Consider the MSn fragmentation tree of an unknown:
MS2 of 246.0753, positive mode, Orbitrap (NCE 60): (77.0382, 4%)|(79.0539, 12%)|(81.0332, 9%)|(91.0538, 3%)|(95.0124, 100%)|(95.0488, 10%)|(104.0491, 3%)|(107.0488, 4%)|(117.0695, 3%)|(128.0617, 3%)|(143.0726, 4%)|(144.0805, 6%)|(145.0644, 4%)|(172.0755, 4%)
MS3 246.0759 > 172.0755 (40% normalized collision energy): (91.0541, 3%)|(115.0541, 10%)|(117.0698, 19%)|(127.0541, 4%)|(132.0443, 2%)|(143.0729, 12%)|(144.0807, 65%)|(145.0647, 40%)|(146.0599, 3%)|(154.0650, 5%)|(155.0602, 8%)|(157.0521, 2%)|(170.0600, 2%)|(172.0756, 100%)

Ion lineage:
C13H12NO4+ -(C2H2O3)-> C11H10NO+
adduct: [M+H]+
formula: C13H11NO4
smiles: Cc1ccc(C(=O)O)cc1NC(=O)c1ccco1
